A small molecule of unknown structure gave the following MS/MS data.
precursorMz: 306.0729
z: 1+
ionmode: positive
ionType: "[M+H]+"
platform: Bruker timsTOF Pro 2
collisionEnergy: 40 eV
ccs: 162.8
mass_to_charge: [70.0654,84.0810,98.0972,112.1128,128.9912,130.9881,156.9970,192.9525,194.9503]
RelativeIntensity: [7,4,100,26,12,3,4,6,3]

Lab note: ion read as [M+H]+, so M = 306.0729 - 1.0073 = 305.0656 Da.
formula_candidates=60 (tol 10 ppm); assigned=C13H17ClFNO2S; error=+1.2 ppm; rdbe=5
Product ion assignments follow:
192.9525 C6H3ClFO2S+, loss of C7H15N
128.9912 C6H3ClF+, loss of C7H15NO2S
112.1128 C7H14N+, loss of C6H4ClFO2S
98.0972 C6H12N+, loss of C7H6ClFO2S
84.0810 C5H10N+, loss of C8H8ClFO2S; tetrahydropyridinium (piperidine type)
70.0654 C4H8N+, loss of C9H10ClFO2S
In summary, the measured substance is O=S(=O)(c1ccc(F)c(Cl)c1)N1CC(C)CC(C)C1, of composition C13H17ClFNO2S.
